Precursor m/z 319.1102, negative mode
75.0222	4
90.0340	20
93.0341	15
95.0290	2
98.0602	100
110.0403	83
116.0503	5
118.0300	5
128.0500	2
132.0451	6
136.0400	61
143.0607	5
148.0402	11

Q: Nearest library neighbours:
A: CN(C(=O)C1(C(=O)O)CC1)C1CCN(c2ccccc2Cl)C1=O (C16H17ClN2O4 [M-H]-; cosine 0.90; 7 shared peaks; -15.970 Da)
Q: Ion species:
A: [M-H]-
Q: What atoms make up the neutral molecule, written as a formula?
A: C16H17FN2O4
Q: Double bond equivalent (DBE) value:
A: 9
Q: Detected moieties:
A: carboxylic acid, amide, lactam, benzene ring, aryl fluoride
Q: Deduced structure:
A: CN(C(=O)C1(C(=O)O)CC1)C1CCN(c2ccccc2F)C1=O
Q: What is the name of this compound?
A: 1-{[1-(2-fluorophenyl)-2-oxopyrrolidin-3-yl](methyl)carbamoyl}cyclopropane-1-carboxylic acid
Q: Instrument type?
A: Bruker timsTOF Pro 2
Q: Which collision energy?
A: 60 eV
Q: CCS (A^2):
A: 188.8
